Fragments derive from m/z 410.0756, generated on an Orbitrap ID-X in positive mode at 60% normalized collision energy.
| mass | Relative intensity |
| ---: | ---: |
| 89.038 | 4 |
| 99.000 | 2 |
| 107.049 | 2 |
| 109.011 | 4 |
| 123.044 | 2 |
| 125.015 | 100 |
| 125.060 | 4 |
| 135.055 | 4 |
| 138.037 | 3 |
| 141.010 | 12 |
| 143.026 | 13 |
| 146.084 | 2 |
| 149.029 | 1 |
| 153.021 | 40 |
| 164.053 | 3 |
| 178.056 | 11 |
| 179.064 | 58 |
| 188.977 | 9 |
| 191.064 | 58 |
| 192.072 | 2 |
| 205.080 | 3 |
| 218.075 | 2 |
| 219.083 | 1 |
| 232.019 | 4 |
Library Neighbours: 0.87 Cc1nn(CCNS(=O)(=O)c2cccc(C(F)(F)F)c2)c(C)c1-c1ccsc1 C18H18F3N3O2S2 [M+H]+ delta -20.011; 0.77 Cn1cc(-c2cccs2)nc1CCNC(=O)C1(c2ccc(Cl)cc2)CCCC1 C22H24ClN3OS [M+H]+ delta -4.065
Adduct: [M+H]+
Neutral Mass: 409.0685
Candidate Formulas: C18H20ClN3O2S2 (-0.5 ppm), C10H13ClF5N7O3 (-1.3 ppm), C11H17ClFN9OS2 (+3.2 ppm), C26H13ClFNO (+3.3 ppm); 114 CHNOPSFCl formulas within 5 ppm
Formula: C18H20ClN3O2S2
Diagnostic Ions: 125.015 = chlorobenzyl
Smiles: Cc1nn(CCNS(=O)(=O)c2cccc(Cl)c2C)c(C)c1-c1ccsc1
